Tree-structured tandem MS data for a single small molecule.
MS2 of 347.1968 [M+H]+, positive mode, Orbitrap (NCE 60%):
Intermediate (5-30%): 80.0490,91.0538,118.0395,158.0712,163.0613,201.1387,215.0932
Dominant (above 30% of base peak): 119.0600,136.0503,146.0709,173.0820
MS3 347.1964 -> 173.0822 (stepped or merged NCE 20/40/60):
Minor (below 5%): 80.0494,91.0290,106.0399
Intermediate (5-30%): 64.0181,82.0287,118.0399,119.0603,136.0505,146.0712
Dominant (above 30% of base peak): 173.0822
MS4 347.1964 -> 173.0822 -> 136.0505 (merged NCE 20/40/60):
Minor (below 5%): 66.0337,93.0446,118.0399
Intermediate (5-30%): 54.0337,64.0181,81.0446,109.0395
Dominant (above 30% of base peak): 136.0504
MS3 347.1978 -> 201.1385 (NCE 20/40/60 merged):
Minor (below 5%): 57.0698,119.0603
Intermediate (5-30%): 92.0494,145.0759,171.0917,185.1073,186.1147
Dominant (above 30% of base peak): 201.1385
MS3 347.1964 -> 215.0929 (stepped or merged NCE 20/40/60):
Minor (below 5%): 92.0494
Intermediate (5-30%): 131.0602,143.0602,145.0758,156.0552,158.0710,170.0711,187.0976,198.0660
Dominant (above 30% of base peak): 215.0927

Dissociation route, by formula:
C20H23N6+ -(C11H14N2)-> C9H9N4+
C20H23N6+ -(C7H6N4)-> C13H17N2+
formula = C20H22N6
smiles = n12ccnc(N3CC(n4c(C(C)(C)C)nc5ccccc54)C3)c1ccn2
